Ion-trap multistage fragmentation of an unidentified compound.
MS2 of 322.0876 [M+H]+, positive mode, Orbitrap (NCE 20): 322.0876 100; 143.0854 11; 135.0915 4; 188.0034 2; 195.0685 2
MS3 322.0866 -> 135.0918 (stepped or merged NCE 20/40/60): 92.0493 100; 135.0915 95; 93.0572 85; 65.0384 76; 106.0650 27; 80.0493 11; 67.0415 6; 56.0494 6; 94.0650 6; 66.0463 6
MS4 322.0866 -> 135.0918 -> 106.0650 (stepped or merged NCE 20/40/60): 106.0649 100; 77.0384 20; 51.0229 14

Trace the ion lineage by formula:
C16H18Cl2N3+ -(C8H7Cl2N)-> C8H11N2+ -(CH3N)-> C7H8N+
Which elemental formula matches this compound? C16H17Cl2N3. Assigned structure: Clc1cccc(N2CCN(Cc3ccncc3)CC2)c1Cl.
